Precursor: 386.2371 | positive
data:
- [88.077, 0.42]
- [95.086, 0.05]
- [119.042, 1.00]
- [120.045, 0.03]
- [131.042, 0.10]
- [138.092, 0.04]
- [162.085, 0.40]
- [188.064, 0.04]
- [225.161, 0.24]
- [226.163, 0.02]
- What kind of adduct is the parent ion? [M+H]+
- What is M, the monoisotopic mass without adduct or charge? 385.2289
- Molecular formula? C18H29F2N5O2
- Functional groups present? tertiary amine, urea, morpholine, imidazole
- Proposed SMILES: CN(Cc1nccn1C(F)F)C(=O)NCC1(N2CCOCC2)CCCCC1
- MS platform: Bruker timsTOF Pro 2
- CE: 40 eV
- CCS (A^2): 185.4
